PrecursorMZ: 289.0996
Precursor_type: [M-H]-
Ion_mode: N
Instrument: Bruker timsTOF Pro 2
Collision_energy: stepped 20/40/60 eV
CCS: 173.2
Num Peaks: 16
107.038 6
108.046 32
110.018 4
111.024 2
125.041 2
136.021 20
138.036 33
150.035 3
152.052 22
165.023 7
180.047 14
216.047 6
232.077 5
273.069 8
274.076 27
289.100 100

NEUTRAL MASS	290.1067
FORMULA	C15H15FN2O3
NEUTRAL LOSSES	CH3 (a methyl radical) to 274.076
SMILES	COc1ccc(CNC(=O)c2ccc(=O)n(C)c2)cc1F
